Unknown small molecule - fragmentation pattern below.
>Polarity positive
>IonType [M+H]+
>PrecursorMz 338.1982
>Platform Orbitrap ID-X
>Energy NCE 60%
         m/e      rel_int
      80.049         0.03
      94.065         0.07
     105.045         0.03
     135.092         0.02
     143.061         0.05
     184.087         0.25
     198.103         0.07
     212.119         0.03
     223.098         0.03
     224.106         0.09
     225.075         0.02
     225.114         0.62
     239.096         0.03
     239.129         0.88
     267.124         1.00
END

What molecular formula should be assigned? C19H23N5O. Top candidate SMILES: c1(C)nc(-c2cccnc2)nc2c1CCC(=O)N2CCN1CCCC1. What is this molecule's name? 4-METHYL-2-(PYRIDIN-3-YL)-8-[2-(PYRROLIDIN-1-YL)ETHYL]-5H,6H,7H,8H-PYRIDO[2,3-D]PYRIMIDIN-7-ONE.
